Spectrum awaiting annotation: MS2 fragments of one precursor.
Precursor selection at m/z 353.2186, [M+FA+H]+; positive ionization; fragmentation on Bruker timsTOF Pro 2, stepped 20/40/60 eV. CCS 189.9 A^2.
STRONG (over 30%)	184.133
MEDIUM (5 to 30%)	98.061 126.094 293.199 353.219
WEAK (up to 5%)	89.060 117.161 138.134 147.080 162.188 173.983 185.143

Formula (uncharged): C16H26N4O2. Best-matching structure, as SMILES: CCC1OCCCC1C(=O)N1CCN(c2cc(C)[nH]n2)CC1. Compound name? 1-(2-ethyloxane-3-carbonyl)-4-(5-methyl-1H-pyrazol-3-yl)piperazine.
